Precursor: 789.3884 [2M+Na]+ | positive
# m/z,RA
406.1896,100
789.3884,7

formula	C17H29N5O3S
instrument	Bruker timsTOF Pro 2
collision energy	20 eV
ccs	271.2
